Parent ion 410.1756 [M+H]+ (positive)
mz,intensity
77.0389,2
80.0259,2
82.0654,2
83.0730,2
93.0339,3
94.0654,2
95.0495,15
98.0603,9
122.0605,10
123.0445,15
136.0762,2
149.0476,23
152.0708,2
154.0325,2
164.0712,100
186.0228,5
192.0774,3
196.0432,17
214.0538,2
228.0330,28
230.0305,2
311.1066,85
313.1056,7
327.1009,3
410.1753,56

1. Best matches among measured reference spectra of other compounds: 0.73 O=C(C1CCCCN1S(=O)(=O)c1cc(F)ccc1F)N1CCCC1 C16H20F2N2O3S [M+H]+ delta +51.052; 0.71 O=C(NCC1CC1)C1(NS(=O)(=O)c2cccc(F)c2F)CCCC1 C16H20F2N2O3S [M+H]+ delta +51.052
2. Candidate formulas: C19H27N3O5S (+2.9 ppm), C11H23F4N7O5 (-3.3 ppm), C16H28ClF4NO4 (+9.8 ppm); 122 CHNOPSFCl formulas within 10 ppm
3. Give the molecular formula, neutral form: C19H27N3O5S
4. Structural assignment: COc1ccc(S(=O)(=O)N2CCCCC2C(=O)N2CCCC2)cc1NC(C)=O
5. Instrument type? Bruker timsTOF Pro 2
6. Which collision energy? 20/40/60 eV combined
7. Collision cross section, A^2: 190.7
